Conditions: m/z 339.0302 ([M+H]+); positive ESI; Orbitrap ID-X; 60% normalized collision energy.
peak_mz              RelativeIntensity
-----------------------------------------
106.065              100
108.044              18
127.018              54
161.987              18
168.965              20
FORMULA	C15H12Cl2N2O3
PRECURSOR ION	C15H13Cl2N2O3+
FRAGMENTS	161.987 C6H6Cl2N+, 106.065 C7H8N+
RDBE	10
SMILES	O=C(O)Cc1ccc(NC(=O)Nc2ccc(Cl)cc2Cl)cc1
